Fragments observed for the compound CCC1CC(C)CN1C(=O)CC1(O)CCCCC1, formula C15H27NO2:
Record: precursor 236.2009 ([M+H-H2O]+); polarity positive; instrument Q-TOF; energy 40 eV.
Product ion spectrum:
69.0699:17[C5H9+] 81.0697:16[C6H9+] 83.0490:18[C5H7O+] 84.0808:20[C5H10N+] 95.0857:30[C7H11+] 97.1013:46[C7H13+] 112.1123:100[C7H14N+] 140.1074:60[C8H14NO+]
